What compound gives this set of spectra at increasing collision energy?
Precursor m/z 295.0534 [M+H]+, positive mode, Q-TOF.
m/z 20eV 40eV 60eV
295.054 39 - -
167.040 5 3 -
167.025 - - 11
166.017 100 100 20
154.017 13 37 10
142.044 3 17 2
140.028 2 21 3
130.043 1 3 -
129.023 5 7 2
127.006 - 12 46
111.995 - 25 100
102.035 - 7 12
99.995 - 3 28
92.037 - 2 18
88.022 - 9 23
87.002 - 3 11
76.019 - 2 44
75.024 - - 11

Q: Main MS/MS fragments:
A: 166.017 C7H5ClN3+; 154.017 C6H5ClN3+; 142.044 C5H8N3S+; 140.028 C5H6N3S+; 87.002 C2H3N2S+
Q: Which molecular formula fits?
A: C11H11ClN6S
Q: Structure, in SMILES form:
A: CCc1nsc(NCc2nnc3ccc(Cl)cn23)n1
Q: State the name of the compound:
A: N-({6-chloro-[1,2,4]triazolo[4,3-a]pyridin-3-yl}methyl)-3-ethyl-1,2,4-thiadiazol-5-amine
